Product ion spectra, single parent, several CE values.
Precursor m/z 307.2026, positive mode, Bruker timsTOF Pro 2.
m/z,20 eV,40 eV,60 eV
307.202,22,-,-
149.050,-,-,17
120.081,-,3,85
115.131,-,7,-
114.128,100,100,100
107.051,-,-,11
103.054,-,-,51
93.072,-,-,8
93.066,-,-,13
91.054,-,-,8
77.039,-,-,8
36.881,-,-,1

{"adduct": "[M+H]+", "fragments": "120.081 C8H10N+; 114.128 C7H16N+; 107.051 C7H7O+; 103.054 C8H7+", "formula": "C17H26N2O3", "smiles": "CNC(CC(C)(C)C)C(=O)NC(Cc1ccccc1)C(=O)O"}
